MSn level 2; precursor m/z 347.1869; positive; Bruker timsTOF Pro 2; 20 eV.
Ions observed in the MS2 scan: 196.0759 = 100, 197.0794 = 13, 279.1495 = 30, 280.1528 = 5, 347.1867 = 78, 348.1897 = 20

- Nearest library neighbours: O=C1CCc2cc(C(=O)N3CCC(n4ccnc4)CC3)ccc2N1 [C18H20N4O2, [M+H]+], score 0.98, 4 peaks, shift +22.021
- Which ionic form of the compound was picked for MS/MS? [M+H]+
- Uncharged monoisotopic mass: 346.1794
- Which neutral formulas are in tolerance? C21H22N4O (+0.8 ppm), C15H27ClF4N2 (-0.8 ppm), C15H29F3O3S (+1.9 ppm); 46 CHNOPSFCl formulas within 10 ppm
- What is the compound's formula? C21H22N4O
- Interpreted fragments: 279.1495 C18H19N2O+, 196.0759 C13H10NO+
- Proposed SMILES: Cc1nc(-c2ccccc2)ccc1C(=O)N1CCCC(n2ccnc2)C1
